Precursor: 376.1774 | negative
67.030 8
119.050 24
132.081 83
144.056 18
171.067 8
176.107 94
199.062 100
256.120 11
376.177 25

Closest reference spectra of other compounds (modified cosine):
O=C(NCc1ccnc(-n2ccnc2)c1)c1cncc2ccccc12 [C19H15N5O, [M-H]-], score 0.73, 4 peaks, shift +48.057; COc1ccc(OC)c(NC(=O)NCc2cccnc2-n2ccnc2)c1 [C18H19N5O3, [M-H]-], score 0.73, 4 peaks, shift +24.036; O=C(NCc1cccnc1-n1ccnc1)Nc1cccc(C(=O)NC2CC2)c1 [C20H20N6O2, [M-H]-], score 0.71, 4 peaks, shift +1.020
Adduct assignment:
[M-H]-
Candidate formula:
C21H23N5O2
Proposed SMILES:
CC1CN(C(=O)NCc2ccc(-n3ccnc3)nc2)CC(c2ccccc2)O1
Instrument:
Orbitrap ID-X
CE:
NCE 20/30/60 merged
